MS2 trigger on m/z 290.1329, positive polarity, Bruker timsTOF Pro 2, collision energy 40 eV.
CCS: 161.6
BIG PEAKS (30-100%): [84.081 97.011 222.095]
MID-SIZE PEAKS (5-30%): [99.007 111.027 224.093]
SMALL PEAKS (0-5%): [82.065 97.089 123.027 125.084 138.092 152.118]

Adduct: [M+H]+
Candidate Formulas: C15H19N3OS (+2.6 ppm), C20H16FN (-3.6 ppm), C9H22Cl2FN5 (+6.9 ppm); 26 CHNOPSFCl formulas within 10 ppm
Formula: C15H19N3OS
Name: 1-{2-[(1H-pyrazol-1-yl)methyl]pyrrolidin-1-yl}-3-(thiophen-3-yl)propan-1-one
Smiles: O=C(CCc1ccsc1)N1CCCC1Cn1cccn1
